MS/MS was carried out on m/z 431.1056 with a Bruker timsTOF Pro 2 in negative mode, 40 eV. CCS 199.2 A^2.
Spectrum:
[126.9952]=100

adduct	[M+HCOO]-
neutral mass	386.1067
candidate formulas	C17H23ClN2O4S (+1.8 ppm), C16H23F4O2PS (-4.8 ppm), C11H22N4O9S (-8.7 ppm), C11H12F6N8O (+9.2 ppm); 162 CHNOPSFCl formulas within 10 ppm
formula	C17H23ClN2O4S
smiles	CS(=O)(=O)CC1(CNC(=O)N2CCC(Oc3ccccc3Cl)C2)CC1
name	3-(2-chlorophenoxy)-N-{[1-(methanesulfonylmethyl)cyclopropyl]methyl}pyrrolidine-1-carboxamide
